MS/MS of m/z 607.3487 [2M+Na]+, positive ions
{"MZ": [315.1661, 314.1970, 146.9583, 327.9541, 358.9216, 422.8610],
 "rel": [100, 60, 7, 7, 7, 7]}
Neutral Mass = 292.1787
Formula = C16H24N2O3
Rdbe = 6
Instrument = Bruker timsTOF Pro 2
Collision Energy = 20 eV
Ccs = 248.0
